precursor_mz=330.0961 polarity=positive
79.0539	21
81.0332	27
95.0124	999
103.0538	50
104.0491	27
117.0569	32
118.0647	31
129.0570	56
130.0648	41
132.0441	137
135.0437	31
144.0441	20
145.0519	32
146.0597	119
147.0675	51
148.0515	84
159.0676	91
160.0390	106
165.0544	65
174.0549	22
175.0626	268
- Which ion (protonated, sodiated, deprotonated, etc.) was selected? [M+H]+
- What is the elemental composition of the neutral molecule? C17H15NO6
- Can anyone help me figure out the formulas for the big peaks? 175.0626 C10H9NO2+, 146.0597 C9H8NO+, 95.0124 C5H3O2+
- Rings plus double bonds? 11
- Molecular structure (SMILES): COc1ccc(-c2cc(COC(=O)c3ccco3)no2)cc1OC
- Instrument: Orbitrap ID-X
- Which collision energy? NCE 60
